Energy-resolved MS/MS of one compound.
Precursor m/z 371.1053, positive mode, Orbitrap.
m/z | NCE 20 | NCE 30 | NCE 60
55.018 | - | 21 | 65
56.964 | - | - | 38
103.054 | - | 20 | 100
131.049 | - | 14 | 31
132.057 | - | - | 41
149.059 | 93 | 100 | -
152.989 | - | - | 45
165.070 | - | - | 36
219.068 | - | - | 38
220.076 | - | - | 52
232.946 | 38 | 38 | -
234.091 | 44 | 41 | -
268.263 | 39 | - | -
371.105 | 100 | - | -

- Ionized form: [M+H]+
- Annotated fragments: 234.091 C16H12NO+, 220.076 C15H10NO+, 55.018 C3H3O+
- What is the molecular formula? C19H18N2O4S
- Resolved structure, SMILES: c1ccccc1-c1noc(C)c1-c1ccc(S(=O)(=O)NC(=O)CC)cc1
- What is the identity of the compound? Parecoxib
